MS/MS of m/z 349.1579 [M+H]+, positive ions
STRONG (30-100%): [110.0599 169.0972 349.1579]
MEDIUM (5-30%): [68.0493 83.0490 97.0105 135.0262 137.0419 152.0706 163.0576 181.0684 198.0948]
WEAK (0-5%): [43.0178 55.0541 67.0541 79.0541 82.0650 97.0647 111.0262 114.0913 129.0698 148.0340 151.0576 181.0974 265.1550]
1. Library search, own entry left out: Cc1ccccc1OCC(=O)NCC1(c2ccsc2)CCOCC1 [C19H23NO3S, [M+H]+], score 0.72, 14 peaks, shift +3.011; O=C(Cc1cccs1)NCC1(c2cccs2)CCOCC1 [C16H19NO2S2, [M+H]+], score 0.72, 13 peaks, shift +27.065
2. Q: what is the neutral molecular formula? C18H24N2O3S
3. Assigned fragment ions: 169.0972 C8H13N2O2+, 163.0576 C10H11S+, 152.0706 C8H10NO2+, 135.0262 C8H7S+, 110.0599 C6H8NO+, 97.0105 C5H5S+, 83.0490 C5H7O+, 68.0493 C4H6N+
4. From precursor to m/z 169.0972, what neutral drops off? C10H12OS
5. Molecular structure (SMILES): Cc1noc(C)c1CCC(=O)NCC1(c2ccsc2)CCOCC1
6. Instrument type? Orbitrap ID-X
7. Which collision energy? merged NCE 20/30/60
